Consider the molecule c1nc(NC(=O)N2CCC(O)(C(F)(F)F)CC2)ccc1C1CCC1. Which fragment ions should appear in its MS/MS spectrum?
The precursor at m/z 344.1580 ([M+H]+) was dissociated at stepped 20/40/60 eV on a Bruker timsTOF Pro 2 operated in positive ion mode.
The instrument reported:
344.159 100
175.088 78
170.080 18
152.069 8
147.056 74
132.063 5
104.050 15
